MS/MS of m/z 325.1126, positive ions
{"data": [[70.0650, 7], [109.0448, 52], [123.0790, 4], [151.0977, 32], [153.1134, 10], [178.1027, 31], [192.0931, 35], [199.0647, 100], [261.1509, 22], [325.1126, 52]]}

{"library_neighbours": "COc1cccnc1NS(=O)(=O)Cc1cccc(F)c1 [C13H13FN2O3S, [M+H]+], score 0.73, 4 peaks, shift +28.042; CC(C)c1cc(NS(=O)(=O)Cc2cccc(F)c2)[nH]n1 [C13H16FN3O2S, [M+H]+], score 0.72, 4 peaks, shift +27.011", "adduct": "[M+H]+", "candidate_formulas": "C14H17FN4O2S (-0.9 ppm), C17H22ClO2P (+2.3 ppm), C10H20ClF3N2O4 (-3.2 ppm); 30 CHNOPSFCl formulas within 5 ppm", "formula": "C14H17FN4O2S", "fragments": "199.0647 C7H11N4OS+, 153.1134 C7H13N4+, 151.0977 C7H11N4+, 109.0448 C7H6F+, 70.0650 C4H8N+", "diagnostic_ions": "109.0448 = fluorobenzyl, 70.0650 = pyrrolinium (proline/pyrrolidine immonium)", "smiles": "Cc1nc(C2CCCN2S(=O)(=O)Cc2cccc(F)c2)n[nH]1", "name": "3-{1-[(3-FLUOROPHENYL)METHANESULFONYL]PYRROLIDIN-2-YL}-5-METHYL-4H-1,2,4-TRIAZOLE", "instrument": "Orbitrap ID-X", "collision_energy": "20% (normalized)"}
